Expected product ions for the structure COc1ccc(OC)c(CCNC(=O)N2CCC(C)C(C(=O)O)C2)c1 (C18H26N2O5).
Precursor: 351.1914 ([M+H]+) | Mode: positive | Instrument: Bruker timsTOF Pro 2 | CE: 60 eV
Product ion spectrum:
77.039(8.5) | 79.056(9.9) | 98.097(100.0) | 103.055(9.7) | 105.071(14.6) | 126.093(11.4) |
135.045(44.1) | 150.068(72.2)
